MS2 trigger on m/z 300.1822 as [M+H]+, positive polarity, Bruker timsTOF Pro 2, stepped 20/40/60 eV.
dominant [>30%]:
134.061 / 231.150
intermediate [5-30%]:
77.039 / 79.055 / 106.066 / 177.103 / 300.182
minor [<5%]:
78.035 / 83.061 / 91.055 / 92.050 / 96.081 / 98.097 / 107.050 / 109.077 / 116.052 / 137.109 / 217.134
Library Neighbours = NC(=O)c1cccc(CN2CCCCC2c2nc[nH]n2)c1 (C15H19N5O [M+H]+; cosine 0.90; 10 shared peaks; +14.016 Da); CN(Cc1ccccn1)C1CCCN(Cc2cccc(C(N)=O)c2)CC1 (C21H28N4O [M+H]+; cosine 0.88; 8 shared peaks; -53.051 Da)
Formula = C16H21N5O
Diagnostic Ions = 91.055 = benzyl/tropylium, 77.039 = phenyl
Smiles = NC(=O)c1cccc(CN2CCCCC2Cn2ccnn2)c1
